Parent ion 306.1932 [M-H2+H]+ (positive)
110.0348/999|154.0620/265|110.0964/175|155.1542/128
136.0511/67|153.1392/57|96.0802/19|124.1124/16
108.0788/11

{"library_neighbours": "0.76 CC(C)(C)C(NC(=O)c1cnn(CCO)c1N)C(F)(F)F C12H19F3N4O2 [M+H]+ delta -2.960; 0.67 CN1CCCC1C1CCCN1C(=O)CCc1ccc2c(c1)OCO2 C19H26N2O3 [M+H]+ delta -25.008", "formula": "C15H25N5O2", "fragments": "155.1542 C9H19N2+; 154.0620 C6H8N3O2+; 153.1392 C9H17N2+; 136.0511 C6H6N3O+; 110.0964 C7H12N+; 110.0348 C4H4N3O+", "smiles": "O=C(c1cnn(CCO)c1N)N1CC2(C)CN(C)CC2(C)C1", "instrument": "Bruker timsTOF Pro 2", "collision_energy": "60 eV", "ccs": "168.8"}
